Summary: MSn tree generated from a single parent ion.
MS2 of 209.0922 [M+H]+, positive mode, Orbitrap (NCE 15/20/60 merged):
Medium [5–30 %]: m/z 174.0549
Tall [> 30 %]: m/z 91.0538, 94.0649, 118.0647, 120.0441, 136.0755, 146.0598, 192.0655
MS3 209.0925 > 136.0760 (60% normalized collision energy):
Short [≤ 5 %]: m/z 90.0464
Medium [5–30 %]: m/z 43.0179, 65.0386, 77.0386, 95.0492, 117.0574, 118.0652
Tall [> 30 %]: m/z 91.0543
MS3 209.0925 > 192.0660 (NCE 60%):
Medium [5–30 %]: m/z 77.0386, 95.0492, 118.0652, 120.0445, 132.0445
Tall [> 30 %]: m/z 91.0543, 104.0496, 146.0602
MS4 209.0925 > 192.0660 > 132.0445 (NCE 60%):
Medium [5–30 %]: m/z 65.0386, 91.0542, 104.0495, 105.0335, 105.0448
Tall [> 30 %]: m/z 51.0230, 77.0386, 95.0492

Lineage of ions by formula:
C10H13N2O3+ -(C2H3NO2)-> C8H10NO+
C10H13N2O3+ -(H3N)-> C10H10NO3+ -(C2H4O2)-> C8H6NO+
Question: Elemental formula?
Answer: C10H12N2O3
Question: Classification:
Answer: Carbonyl compounds
Question: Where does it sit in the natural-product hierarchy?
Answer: Amino acids and Peptides; Small peptides
Question: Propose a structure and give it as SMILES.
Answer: Nc1ccccc1C(=O)CC(N)C(=O)O
Question: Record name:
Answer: kynurenine
